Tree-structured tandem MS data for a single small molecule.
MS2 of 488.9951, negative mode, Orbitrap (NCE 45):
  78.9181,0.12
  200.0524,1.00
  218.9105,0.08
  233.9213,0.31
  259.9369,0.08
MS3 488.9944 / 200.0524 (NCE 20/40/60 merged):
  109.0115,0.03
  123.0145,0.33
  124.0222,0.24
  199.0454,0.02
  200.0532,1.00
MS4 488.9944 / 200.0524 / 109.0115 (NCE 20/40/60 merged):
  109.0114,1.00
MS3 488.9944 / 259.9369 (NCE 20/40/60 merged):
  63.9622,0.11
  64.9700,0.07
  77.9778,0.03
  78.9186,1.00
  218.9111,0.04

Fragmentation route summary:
C21H18BrN2O3S2-, minus C9H8BrNO3S gives C12H10NS-, minus C6H5N gives C6H5S-
Q: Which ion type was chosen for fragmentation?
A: [M-H]-
Q: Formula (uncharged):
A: C21H19BrN2O3S2
Q: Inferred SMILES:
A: CC(NS(=O)(=O)c1ccc(Br)cc1)C(=O)Nc1ccccc1Sc1ccccc1
